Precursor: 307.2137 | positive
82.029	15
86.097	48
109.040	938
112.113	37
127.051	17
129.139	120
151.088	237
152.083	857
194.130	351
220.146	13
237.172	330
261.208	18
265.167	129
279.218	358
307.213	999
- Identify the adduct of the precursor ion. [M+H]+
- Neutral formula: C16H26N4O2
- Which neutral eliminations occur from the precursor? CO (carbon monoxide) to 279.218; C3H6 (propene) to 265.167
- Contained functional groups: amide; lactam; piperazine; pyrazole
- Inferred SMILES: Cc1nn(C(C)C)cc1C(=O)N1CCNC(=O)C1CC(C)C
- Instrument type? Bruker timsTOF Pro 2
- Collision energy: 20/40/60 eV combined
- Collision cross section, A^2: 176.4
